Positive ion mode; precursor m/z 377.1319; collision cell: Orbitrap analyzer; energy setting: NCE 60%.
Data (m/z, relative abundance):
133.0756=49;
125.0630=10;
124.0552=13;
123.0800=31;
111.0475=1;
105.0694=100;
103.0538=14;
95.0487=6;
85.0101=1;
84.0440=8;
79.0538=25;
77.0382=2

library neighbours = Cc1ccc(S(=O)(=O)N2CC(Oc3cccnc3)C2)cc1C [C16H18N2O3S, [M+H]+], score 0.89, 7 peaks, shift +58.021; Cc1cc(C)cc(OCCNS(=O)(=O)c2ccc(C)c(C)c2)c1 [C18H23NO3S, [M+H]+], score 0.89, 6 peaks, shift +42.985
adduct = [M+H]+
formula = C19H21FN2O3S
fragments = 124.0552 C7H7FN+, 105.0694 C8H9+, 103.0538 C8H7+, 84.0440 C4H6NO+, 79.0538 C6H7+
rdbe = 10
smiles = Cc1ccc(S(=O)(=O)NCC2CC(=O)N(c3ccc(F)cc3)C2)cc1C
